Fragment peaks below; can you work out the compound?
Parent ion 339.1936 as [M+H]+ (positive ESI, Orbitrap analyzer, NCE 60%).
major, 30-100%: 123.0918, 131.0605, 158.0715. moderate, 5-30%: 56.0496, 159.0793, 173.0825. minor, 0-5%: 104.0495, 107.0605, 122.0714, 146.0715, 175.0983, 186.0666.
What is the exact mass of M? 338.1855. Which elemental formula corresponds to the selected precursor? C18H23N6O+. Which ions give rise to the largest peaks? 173.0825 C9H9N4+, 158.0715 C9H8N3+, 131.0605 C8H7N2+, 123.0918 C7H11N2+, 56.0496 C3H6N+. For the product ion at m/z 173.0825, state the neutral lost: C9H14N2O. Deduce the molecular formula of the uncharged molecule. C18H22N6O. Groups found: amide; pyridine; imidazole; pyrazole. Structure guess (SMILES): Cn1nc(C)c(CCC(=O)NCc2ccc(-n3ccnc3)nc2)c1C.
